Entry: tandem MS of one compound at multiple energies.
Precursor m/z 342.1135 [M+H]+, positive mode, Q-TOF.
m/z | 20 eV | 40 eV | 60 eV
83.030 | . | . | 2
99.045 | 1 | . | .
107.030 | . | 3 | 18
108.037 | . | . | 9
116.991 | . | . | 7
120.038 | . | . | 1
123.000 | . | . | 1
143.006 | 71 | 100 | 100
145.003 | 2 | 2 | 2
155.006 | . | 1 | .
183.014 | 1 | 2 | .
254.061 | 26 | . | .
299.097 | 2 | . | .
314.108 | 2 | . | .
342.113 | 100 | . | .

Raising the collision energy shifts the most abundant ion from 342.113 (C14H18ClFN5O2+) to 143.006 (C7H5ClF+).
- Assign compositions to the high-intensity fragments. 254.061 C10H10ClFN5+, 143.006 C7H5ClF+, 107.030 C7H4F+
- Provide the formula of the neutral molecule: C14H17ClFN5O2
- Annotation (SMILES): CN(CC1COCCO1)c1nnnn1Cc1ccc(F)c(Cl)c1
